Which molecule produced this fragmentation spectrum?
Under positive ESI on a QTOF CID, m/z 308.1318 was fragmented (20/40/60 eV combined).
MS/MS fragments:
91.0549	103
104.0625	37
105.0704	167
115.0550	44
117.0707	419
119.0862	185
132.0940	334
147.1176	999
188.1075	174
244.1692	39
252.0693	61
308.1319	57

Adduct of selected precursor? [M+H]+. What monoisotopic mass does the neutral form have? 307.1242. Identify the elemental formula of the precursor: C16H22NO3S+. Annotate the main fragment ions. 252.0693 C12H14NO3S+, 147.1176 C11H15+, 132.0940 C10H12+, 119.0862 C9H11+, 117.0707 C9H9+, 115.0550 C9H7+, 91.0549 C7H7+. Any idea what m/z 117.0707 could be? C9H9+. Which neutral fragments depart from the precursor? C4H8 (butene) to 252.0693. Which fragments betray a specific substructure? 91.0549 = benzyl/tropylium. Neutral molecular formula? C16H21NO3S. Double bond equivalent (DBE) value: 7. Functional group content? benzene ring. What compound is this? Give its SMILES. Cc1cc(CS(=O)(=O)Cc2ccc(C(C)(C)C)cc2)on1.
